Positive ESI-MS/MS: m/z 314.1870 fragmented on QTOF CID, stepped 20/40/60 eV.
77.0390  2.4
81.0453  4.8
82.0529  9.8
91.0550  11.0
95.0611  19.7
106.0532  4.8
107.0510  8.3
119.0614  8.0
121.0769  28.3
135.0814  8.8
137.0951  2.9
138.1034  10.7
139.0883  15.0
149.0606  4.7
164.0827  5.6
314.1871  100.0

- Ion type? [M+H]+
- So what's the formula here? C18H23N3O2
- MS2 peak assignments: 138.1034 C7H12N3+; 121.0769 C7H9N2+; 95.0611 C5H7N2+; 91.0550 C7H7+; 82.0529 C4H6N2+
- Deduced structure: c1cn2c(n1)CCC(NC(=O)CCc1ccccc1OCC)C2
